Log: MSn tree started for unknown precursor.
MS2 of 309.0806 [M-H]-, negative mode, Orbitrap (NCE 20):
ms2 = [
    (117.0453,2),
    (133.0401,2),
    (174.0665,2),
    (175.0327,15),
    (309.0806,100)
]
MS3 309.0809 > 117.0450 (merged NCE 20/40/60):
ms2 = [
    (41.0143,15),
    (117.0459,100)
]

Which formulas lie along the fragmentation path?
C16H13N4OS- -(C9H8N2OS)-> C7H5N2-
FORMULA	C16H14N4OS
SMILES	c1cccc(Nc2nc(C(=O)NCc3ccncc3)cs2)c1
